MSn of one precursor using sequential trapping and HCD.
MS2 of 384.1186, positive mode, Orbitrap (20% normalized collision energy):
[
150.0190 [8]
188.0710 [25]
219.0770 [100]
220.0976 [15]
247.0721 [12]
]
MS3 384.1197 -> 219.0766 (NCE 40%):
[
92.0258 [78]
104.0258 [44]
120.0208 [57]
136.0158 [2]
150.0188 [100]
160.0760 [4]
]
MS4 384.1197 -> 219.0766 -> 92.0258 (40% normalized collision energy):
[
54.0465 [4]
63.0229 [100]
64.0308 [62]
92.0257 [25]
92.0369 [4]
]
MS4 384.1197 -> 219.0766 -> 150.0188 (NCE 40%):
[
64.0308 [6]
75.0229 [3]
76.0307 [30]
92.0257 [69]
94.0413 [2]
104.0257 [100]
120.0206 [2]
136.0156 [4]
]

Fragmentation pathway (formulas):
C19H18N3O6+ -(C8H7NO3)-> C11H11N2O3+ -(C5H7N2O2)-> C6H4O+
C19H18N3O6+ -(C8H7NO3)-> C11H11N2O3+ -(C4H7N)-> C7H4NO3+
ADDUCT: [M+H]+
FORMULA: C19H17N3O6
SMILES: O=C(O)c1ccccc1NC(=O)C1CCCN1C(=O)c1ccc([N+](=O)[O-])cc1
